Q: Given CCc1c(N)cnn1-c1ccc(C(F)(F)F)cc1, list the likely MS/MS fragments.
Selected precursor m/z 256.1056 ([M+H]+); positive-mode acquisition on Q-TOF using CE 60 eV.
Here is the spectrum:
Large, > 30 %:
145.0265 [C7H4F3+]
Medium, 5–30 %:
95.0297	95.0611 [C5H7N2+]	115.0546	125.0201 [C7H3F2+]	169.0768 [C11H9N2+]	172.0372
Small, ≤ 5 %:
75.0235 [C6H3+]	104.0500	117.0574	127.0361 [C7H5F2+]	131.0605	143.0737	166.0464	173.0364	199.0486
Ion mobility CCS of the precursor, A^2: 152.9
